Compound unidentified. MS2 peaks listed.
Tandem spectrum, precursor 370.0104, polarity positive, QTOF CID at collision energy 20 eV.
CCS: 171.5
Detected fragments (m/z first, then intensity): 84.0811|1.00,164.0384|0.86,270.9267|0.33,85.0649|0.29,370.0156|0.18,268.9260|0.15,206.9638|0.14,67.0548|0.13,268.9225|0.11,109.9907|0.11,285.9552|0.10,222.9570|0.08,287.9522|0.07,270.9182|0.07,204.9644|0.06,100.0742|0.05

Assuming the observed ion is [M+H]+, M is 370.0104 - 1.0073 = 369.0031 Da.
The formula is C15H16BrNO3S (-0.8 ppm, RDBE 8).
Can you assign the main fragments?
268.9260 C10H6BrO2S+, loss of C5H11NO
164.0384 C5H10NO3S+, loss of C10H7Br
85.0649 C5H9O+, loss of C10H8BrNO2S
84.0811 C5H10N+, loss of C10H7BrO3S
67.0548 C5H7+, loss of C10H10BrNO3S
Give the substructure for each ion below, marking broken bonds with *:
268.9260 *S(=O)(=O)c1ccc(Br)c2ccccc12
164.0384 *S(=O)(=O)NCC1CCCO1
85.0649 *CC1CCCO1
Output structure O=S(=O)(NCC1CCCO1)c1ccc(Br)c2ccccc12, formula C15H16BrNO3S.
